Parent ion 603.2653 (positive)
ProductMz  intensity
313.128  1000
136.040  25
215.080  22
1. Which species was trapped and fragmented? [2M+Na]+
2. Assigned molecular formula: C14H18N4O3
3. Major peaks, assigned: 313.128 C14H18N4NaO3+
4. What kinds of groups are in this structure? amide
5. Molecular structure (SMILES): CCc1nc(C(C)(C)NC(=O)c2ncoc2C2CC2)no1
6. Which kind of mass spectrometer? Bruker timsTOF Pro 2
7. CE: 20/40/60 eV combined
8. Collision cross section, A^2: 240.9
